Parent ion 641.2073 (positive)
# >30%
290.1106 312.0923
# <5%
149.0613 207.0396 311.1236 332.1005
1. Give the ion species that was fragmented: [2M+Na]+
2. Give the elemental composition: C15H14F3N3O
3. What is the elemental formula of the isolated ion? C30H28F6N6NaO2+
4. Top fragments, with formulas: 312.0923 C15H13F2N3NaO+
5. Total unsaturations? 9
6. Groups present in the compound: amide, benzene ring, pyrrolidine, pyrazole, aryl fluoride
7. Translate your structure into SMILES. O=C(c1c[nH]nc1-c1c(F)cccc1F)N1CCCC1CF
8. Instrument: Bruker timsTOF Pro 2
9. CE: 60 eV
10. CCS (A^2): 232.9
